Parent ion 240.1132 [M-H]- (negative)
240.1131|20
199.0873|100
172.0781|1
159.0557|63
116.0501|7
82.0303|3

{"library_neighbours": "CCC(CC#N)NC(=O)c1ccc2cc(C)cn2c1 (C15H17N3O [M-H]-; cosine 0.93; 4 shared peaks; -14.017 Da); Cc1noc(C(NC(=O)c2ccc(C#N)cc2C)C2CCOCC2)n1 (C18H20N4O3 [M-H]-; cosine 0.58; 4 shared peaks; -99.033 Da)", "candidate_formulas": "C14H15N3O (-4.3 ppm), C8H20ClN3O3 (+4.8 ppm), C6H17ClFN7 (-5.5 ppm); 9 CHNOPSFCl formulas within 10 ppm", "formula": "C14H15N3O", "groups": "amide; nitrile; pyridine", "smiles": "C(CC)(CC#N)NC(=O)c1cc2ccccn2c1", "name": "N-(1-cyanobutan-2-yl)indolizine-2-carboxamide", "instrument": "Bruker timsTOF Pro 2", "collision_energy": "20 eV", "ccs": "160.5"}
